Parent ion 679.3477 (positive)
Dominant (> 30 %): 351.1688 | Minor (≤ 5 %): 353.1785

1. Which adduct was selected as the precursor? [2M+Na]+
2. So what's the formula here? C19H24N2O3
3. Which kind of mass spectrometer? Bruker timsTOF Pro 2
4. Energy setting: 40 eV
5. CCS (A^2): 257.5
